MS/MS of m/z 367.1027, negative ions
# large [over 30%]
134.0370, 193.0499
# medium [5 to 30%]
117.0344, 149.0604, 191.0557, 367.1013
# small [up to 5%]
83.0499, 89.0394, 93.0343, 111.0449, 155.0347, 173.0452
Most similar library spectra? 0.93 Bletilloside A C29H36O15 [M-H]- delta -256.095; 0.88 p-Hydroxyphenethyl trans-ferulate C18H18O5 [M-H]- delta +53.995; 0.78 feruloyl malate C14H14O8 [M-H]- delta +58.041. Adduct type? [M-H]-. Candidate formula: C17H20O9. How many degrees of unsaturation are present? 8. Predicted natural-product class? Shikimates and Phenylpropanoids; Phenylpropanoids (C6-C3). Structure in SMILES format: COc1cc(C=CC(=O)OC2CC(O)(C(=O)O)CC(O)C2O)ccc1O. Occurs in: Coffea canephora, Artemisia annua, Prunus cerasus and others. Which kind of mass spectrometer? Orbitrap ID-X. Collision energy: stepped or merged NCE 20/30/60.
